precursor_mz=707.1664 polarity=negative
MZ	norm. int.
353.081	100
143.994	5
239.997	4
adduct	[2M-H]-
formula	C13H20F2N2O3S2
name	N-(2-{5-[(2,2-difluoroethyl)sulfamoyl]thiophen-2-yl}ethyl)-2,2-dimethylpropanamide
smiles	CC(C)(C)C(=O)NCCc1ccc(S(=O)(=O)NCC(F)F)s1
instrument	Bruker timsTOF Pro 2
collision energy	stepped 20/40/60 eV
ccs	245.5
